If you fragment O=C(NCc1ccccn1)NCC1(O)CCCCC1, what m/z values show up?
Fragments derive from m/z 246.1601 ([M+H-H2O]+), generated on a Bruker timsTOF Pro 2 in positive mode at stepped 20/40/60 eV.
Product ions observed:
[65.0385,60]
[92.0494,999]
[95.0855,50]
[109.0762,799]
[135.0556,610]
[246.1603,158]
CCS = 156.5
